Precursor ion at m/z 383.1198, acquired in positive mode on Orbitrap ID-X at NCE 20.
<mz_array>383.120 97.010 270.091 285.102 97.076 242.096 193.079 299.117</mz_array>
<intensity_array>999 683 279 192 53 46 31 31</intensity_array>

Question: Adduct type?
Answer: [M+H]+
Question: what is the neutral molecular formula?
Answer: C16H22N4O3S2
Question: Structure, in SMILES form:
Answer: CCn1cnc(S(=O)(=O)N2CCC(C(=O)NCc3cccs3)CC2)c1
Question: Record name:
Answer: 1-[(1-ETHYL-1H-IMIDAZOL-4-YL)SULFONYL]-N-[(THIOPHEN-2-YL)METHYL]PIPERIDINE-4-CARBOXAMIDE
